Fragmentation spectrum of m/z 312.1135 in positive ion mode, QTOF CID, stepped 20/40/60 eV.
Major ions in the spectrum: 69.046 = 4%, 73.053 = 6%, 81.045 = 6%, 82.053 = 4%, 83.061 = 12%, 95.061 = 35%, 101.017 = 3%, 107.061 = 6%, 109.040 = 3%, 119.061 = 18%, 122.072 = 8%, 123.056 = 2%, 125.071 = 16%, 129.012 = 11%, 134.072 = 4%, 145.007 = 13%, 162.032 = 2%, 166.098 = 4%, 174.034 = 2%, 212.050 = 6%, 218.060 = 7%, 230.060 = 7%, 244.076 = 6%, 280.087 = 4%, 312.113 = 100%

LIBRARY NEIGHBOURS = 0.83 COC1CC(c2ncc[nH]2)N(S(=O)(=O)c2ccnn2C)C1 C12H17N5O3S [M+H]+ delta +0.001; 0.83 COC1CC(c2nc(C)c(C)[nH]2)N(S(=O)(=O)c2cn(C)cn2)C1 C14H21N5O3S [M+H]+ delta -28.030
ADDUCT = [M+H]+
FORMULA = C12H17N5O3S
SMILES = COC1CC(c2ncc[nH]2)N(S(=O)(=O)c2cn(C)cn2)C1
